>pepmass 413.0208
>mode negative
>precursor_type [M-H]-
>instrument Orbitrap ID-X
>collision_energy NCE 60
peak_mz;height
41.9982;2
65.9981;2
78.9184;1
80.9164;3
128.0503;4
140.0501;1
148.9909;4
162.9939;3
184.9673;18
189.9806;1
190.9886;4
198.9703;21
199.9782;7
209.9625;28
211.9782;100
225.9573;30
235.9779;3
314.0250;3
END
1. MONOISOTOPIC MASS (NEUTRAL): 414.0286
2. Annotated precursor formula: C19H11Cl2N4O3-
3. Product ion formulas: 184.9673 C7H3Cl2N2-; 148.9909 C7H2ClN2-
4. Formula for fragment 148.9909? C7H2ClN2-
5. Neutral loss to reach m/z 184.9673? C12H8N2O3
6. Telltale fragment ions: 41.9982 = cyanate
7. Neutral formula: C19H12Cl2N4O3
8. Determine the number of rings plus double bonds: 15
9. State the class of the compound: Benzofurans / Benzofuranones
10. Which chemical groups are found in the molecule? lactone, benzene ring, imidazole, pyrazole, aryl chloride
11. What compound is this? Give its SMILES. Cc1[nH]n(-c2nc3c(Cl)c(Cl)ccc3[nH]2)c(=O)c1C1OC(=O)c2ccccc21
